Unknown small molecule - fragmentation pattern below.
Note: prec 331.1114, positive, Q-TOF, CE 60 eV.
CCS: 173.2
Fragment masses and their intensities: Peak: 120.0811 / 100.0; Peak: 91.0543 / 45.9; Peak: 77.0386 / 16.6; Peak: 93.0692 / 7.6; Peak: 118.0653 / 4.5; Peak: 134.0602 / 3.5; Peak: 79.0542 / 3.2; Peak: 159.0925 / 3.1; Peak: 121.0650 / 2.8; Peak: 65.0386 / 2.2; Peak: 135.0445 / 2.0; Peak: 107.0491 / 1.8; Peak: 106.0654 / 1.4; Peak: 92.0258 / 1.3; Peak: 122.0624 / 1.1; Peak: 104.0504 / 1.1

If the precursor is [M+H]+, then M = 331.1114 - 1.0073 = 330.1041 Da.
For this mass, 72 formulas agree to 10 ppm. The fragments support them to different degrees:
C17H18N2O3S +0.9 ppm, 100%
C10H18N8OS2 -1.1 ppm, 100%
C17H16ClFN4 -1.9 ppm, 100%
C12H13F3N6O2 -3.3 ppm, 100%
Fragments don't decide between C17H18N2O3S and C10H18N8OS2 here. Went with C17H18N2O3S (+0.9 ppm, RDBE 10).
Top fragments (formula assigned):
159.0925 C10H11N2+, loss of C7H8O3S
120.0811 C8H10N+, loss of C9H9NO3S
118.0653 C8H8N+, loss of C9H11NO3S
93.0692 C7H9+, loss of C10H10N2O3S
91.0543 C7H7+, loss of C10H12N2O3S
79.0542 C6H7+, loss of C11H12N2O3S
77.0386 C6H5+, loss of C11H14N2O3S; phenyl
With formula C17H18N2O3S, the structure that explains the spectrum is O=S(=O)(c1ccccc1OC)N(CCC#N)c1cccc(C)c1.
